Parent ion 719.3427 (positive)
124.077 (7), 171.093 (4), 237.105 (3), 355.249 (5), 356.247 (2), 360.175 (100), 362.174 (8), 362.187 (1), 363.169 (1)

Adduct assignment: [2M+H]+
Identify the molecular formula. C19H25N3O2S
Fragment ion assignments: 124.077 C7H10NO+
Resolved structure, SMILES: Cc1c(NC(=O)C2CC3CCC2N3)cccc1C(=O)N1CCSCC1
Which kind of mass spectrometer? Bruker timsTOF Pro 2
Energy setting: 40 eV
CCS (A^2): 273.7
